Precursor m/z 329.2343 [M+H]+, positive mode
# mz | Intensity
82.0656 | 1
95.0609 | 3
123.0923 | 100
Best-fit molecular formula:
C19H28N4O
State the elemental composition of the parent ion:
C19H29N4O+
Moieties:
secondary amine, tertiary amine, benzene ring, morpholine, pyrazole
Which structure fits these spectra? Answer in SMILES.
CCc1nn(C)cc1CNCC1OCCN(C)C1c1ccccc1
Which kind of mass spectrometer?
Bruker timsTOF Pro 2
CE:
40 eV
Collision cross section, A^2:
270.6
